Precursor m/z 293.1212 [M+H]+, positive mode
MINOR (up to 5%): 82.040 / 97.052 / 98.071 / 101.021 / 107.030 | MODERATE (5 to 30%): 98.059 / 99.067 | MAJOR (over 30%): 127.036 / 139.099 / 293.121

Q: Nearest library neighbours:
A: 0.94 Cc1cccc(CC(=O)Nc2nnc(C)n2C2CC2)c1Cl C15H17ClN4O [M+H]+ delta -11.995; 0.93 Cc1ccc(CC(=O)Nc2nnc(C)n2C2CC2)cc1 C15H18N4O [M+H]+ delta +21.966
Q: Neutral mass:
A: 292.1136
Q: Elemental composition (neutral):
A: C14H14F2N4O
Q: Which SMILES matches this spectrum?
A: Cc1nnc(NC(=O)Cc2ccc(F)cc2F)n1C1CC1
Q: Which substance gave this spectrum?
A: N-(4-cyclopropyl-5-methyl-4H-1,2,4-triazol-3-yl)-2-(2,4-difluorophenyl)acetamide
Q: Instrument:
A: Bruker timsTOF Pro 2
Q: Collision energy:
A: stepped 20/40/60 eV
Q: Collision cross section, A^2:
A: 160.5
